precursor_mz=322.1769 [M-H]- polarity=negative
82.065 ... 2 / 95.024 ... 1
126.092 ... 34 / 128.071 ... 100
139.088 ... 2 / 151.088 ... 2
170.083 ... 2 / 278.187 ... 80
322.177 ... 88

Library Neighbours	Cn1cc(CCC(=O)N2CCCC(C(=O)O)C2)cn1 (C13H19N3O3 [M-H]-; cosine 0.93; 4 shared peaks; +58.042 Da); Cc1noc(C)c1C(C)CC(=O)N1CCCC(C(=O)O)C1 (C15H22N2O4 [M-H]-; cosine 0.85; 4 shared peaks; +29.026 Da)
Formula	C16H25N3O4
Smiles	CC(C)(C)c1noc(CCCC(=O)N2CCCC2CC(=O)O)n1
Name	2-{1-[4-(3-tert-butyl-1,2,4-oxadiazol-5-yl)butanoyl]pyrrolidin-2-yl}acetic acid
Instrument	Bruker timsTOF Pro 2
Collision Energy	20/40/60 eV combined
Ccs	196.8
